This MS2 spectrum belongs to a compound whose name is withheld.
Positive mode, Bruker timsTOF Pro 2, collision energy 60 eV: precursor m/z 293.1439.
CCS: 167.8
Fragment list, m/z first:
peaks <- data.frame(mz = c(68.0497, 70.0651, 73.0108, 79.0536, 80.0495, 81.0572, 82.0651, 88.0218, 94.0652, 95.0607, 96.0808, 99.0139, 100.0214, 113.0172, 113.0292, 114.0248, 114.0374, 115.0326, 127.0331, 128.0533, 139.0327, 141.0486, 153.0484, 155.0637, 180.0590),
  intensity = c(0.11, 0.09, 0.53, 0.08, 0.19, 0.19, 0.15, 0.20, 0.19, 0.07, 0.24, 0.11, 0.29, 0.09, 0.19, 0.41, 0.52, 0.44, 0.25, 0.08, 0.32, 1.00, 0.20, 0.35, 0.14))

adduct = [M+H]+
neutral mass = 292.1358
precursor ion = C14H21N4OS+
fragments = 155.0637 C7H11N2S+, 141.0486 C6H9N2S+, 139.0327 C6H7N2S+, 115.0326 C4H7N2S+, 114.0248 C4H6N2S+
formula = C14H20N4OS
rdbe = 7
groups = tertiary amine; aniline nitrogen; piperazine; thiazole
smiles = Cc1csc(N2CCN(Cc3cc(C)on3)CC2C)n1
